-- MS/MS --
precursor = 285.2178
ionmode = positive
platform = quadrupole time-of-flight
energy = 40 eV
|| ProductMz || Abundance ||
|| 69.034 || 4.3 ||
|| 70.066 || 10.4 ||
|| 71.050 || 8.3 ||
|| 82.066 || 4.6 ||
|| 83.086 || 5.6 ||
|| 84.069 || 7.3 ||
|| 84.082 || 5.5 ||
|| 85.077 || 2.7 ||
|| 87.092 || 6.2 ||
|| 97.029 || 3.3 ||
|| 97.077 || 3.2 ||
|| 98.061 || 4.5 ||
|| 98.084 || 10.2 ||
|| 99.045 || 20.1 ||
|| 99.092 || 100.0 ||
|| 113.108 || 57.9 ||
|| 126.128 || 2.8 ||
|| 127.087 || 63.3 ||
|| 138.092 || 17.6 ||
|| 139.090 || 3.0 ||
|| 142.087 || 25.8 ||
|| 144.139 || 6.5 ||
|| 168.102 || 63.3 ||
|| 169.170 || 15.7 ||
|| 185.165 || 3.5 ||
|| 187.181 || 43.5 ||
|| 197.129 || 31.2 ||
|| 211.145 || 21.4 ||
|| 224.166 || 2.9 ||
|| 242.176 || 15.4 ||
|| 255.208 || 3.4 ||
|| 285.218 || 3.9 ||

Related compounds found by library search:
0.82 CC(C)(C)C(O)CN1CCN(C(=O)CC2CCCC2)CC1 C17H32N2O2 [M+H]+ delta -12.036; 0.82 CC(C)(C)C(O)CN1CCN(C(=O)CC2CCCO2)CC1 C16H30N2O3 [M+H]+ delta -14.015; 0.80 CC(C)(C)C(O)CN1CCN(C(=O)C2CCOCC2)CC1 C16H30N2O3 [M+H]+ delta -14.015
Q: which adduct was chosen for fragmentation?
[M+H]+
From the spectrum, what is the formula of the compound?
C15H28N2O3
Which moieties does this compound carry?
amide; alcohol; tertiary amine; piperazine
Translate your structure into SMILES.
C1CN(CC(O)C(C)(C)C)CCN1C(=O)C1CCOC1
